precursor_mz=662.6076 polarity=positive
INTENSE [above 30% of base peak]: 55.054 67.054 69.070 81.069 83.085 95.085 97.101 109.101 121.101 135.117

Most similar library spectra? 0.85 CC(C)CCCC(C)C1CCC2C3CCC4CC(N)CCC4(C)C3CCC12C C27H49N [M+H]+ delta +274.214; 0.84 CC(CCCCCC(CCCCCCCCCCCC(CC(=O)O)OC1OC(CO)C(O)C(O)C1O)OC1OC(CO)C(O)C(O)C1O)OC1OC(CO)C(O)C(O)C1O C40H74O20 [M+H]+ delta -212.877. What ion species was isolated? [M]+. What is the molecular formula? C42H80NO4+. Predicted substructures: ester, quaternary ammonium, long alkyl chain. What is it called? 2,3-di(octadec-9-enoyloxy)propyl-trimethylazanium. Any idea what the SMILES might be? CCCCCCCCC=CCCCCCCCC(=O)OCC(C[N+](C)(C)C)OC(=O)CCCCCCCC=CCCCCCCCC. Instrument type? Orbitrap ID-X. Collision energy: 45% (normalized).
